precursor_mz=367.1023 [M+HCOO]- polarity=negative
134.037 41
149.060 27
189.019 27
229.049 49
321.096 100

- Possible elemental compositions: C12H22F4OS2 (-2.2 ppm), C14H20F2O4S (-2.9 ppm), C16H18O7 (-3.6 ppm), C11H15N8O2P (-4.5 ppm); 33 CHNOPSFCl formulas within 5 ppm
- Formula: C16H18O7
- Composition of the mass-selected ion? C17H19O9-
- NEUTRAL_LOSSES: CH2O2 (formic acid from the adduct) to 321.096
- From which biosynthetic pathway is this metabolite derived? Polyketides; Naphthalenes; Naphthoquinones
- Substructures: ketone, phenol, alcohol, benzene ring
- Canonical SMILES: CC1OC(CCO)CC2(O)C(=O)c3cccc(O)c3C(=O)C12O
- Organisms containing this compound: Streptomyces hebeiensis
- Which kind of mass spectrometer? Orbitrap ID-X
- CE: merged NCE 20/30/60
